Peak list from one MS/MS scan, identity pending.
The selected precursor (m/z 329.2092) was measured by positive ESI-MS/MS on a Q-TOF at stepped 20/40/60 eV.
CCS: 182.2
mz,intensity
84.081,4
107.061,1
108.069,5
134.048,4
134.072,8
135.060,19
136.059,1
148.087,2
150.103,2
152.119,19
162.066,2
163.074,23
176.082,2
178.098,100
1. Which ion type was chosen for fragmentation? [M+H]+
2. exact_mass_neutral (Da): 328.2012
3. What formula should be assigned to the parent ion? C17H25N6O+
4. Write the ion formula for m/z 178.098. C9H12N3O+
5. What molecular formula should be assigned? C17H24N6O
6. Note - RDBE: 9
7. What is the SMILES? Cc1ccc(NC(=O)N2CCC(n3cccn3)CC2)c(N(C)C)n1
